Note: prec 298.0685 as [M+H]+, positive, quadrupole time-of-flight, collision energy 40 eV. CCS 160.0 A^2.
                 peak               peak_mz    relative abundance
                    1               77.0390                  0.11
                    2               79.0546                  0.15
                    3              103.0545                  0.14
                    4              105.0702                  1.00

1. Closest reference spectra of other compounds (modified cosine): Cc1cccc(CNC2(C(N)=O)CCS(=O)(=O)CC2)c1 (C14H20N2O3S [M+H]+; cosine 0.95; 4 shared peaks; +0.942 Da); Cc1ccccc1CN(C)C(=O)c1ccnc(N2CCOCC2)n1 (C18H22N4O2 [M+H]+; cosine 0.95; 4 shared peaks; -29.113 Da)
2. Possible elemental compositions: C12H15N3O2S2 (+2.2 ppm), C11H12ClN5O3 (-5.5 ppm), C12H7F4N5 (-8.5 ppm); 52 CHNOPSFCl formulas within 10 ppm
3. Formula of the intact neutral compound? C12H15N3O2S2
4. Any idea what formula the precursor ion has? C12H16N3O2S2+
5. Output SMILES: CCc1nnc(NS(=O)(=O)CCc2ccccc2)s1
6. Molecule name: N-(5-ethyl-1,3,4-thiadiazol-2-yl)-2-phenylethane-1-sulfonamide
